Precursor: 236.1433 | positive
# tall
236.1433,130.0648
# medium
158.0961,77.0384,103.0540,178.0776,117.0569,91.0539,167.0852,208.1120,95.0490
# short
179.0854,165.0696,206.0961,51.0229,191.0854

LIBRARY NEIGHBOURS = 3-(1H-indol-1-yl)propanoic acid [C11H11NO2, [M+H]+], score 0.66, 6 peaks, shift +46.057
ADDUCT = [M+H-H2O]+
FORMULA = C17H19NO
GROUPS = alcohol; secondary amine; benzene ring; pyrrolidine
SMILES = OC(c1ccccc1)(c1ccccc1)C1CCCN1
INSTRUMENT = Orbitrap ID-X, MSn scans merged into one pseudo-MS2
COLLISION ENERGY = NCE 20/40/45/60 merged
